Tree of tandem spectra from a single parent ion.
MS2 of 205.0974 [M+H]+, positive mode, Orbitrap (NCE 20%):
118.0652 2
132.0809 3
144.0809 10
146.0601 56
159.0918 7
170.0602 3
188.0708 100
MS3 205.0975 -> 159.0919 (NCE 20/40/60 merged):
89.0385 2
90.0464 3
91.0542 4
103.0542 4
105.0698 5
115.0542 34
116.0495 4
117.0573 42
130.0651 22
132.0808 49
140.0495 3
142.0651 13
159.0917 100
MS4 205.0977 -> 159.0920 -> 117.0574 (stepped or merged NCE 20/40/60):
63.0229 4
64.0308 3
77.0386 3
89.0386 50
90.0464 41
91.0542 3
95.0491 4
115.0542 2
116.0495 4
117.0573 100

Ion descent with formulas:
C11H13N2O2+ -(CH2O2)-> C10H11N2+ -(C2H4N)-> C8H7N+
Formula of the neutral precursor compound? C11H12N2O2
Compound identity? tryptophan
Structural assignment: NC(Cc1c[nH]c2ccccc12)C(=O)O
